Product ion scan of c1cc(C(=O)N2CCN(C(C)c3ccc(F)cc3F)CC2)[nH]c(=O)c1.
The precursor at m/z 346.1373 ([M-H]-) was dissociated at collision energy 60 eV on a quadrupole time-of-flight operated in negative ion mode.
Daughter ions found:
[73.0074, 2] C6H-
[93.0155, 36]
[94.0305, 100]
[113.0204, 7] C6H3F2-
[148.0257, 2]
[175.0509, 2] C9H7N2O2-
